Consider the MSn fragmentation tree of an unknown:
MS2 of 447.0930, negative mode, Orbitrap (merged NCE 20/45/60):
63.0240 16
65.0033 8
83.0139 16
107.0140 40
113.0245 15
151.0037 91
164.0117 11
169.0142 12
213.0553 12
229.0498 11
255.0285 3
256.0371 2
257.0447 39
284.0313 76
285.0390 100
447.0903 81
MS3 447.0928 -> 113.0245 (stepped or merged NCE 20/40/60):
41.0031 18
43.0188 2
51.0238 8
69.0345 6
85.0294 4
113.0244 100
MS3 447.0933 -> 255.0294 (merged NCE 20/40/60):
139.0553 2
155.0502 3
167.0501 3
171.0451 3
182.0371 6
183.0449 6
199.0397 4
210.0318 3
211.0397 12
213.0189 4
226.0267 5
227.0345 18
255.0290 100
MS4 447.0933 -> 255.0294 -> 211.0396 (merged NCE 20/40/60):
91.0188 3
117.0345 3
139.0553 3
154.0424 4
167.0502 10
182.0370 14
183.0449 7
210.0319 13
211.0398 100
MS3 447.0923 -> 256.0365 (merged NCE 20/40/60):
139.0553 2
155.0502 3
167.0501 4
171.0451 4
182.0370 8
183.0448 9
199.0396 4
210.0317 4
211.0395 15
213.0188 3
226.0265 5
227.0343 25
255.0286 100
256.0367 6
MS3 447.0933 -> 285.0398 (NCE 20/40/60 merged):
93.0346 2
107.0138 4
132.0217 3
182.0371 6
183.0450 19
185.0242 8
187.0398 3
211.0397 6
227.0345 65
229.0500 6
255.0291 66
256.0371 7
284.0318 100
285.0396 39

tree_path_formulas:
C21H19O11- -(C16H14O8)-> C5H5O3-
C21H19O11- -(C7H12O6)-> C14H7O5- -(CO2)-> C13H7O3-
C21H19O11- -(C7H11O6)-> C14H8O5-
C21H19O11- -(C6H10O5)-> C15H9O6-
Question: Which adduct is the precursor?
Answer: [M-H]-
Question: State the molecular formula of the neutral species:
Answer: C21H20O11
Question: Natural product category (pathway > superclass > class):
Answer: Shikimates and Phenylpropanoids; Flavonoids
Question: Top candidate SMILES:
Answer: O=c1c(OC2OC(CO)C(O)C(O)C2O)c(-c2ccc(O)cc2)oc2cc(O)cc(O)c12
Question: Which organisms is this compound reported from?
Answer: Camellia sinensis, Phaseolus vulgaris, Ginkgo biloba and others
